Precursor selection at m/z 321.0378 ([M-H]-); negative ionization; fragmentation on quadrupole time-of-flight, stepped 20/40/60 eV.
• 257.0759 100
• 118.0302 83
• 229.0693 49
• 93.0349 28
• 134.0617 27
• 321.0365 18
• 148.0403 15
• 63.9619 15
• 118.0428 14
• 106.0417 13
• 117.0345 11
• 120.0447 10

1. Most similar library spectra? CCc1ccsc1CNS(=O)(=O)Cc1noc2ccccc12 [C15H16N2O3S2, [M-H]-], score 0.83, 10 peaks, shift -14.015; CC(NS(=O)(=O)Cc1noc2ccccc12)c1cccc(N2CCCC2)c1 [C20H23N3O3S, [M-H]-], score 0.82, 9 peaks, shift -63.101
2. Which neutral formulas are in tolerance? C7H11F4N4O4P (-1.0 ppm), C14H14N2O3S2 (+1.5 ppm), C10H15Cl2F3N2O2 (-3.7 ppm), C7H14F3N4O3PS (-7.9 ppm), C11H16Cl2N4OS (+9.0 ppm); 97 CHNOPSFCl formulas within 10 ppm
3. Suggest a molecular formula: C14H14N2O3S2
4. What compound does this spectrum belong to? 1-(1,2-benzoxazol-3-yl)-N-[(5-methylthiophen-2-yl)methyl]methanesulfonamide
5. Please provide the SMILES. Cc1ccc(CNS(=O)(=O)Cc2noc3ccccc23)s1
